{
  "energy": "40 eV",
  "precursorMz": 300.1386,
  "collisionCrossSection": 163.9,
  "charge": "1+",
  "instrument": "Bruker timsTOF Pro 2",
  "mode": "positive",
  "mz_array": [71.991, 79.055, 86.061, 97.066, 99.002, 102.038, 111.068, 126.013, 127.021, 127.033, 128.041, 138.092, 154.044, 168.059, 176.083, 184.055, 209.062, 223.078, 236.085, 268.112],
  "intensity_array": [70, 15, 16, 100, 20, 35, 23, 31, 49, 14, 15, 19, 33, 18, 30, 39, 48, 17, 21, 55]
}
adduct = [M+H]+
formula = C13H21N3O3S
smiles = c1(N2CC(C)OC3(CCCOC3)C2)nc(COC)ns1
